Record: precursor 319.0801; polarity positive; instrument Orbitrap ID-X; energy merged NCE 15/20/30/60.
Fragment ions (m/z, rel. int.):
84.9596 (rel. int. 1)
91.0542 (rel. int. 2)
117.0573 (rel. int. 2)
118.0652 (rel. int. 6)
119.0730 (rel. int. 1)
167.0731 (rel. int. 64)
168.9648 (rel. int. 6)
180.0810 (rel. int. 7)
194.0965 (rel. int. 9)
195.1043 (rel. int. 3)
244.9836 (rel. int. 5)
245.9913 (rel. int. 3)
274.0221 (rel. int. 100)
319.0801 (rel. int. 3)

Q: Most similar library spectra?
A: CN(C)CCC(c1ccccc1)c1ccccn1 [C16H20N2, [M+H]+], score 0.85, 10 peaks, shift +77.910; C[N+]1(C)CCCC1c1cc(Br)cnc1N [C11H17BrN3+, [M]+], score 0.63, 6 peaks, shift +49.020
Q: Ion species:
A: [M+H]+
Q: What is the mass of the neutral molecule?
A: 318.0732
Q: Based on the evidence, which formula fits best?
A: C16H19BrN2
Q: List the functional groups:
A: tertiary amine, benzene ring, pyridine, aryl bromide
Q: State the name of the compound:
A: Brompheniramine
Q: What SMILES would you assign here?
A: CN(C)CCC(c1ccc(Br)cc1)c1ccccn1
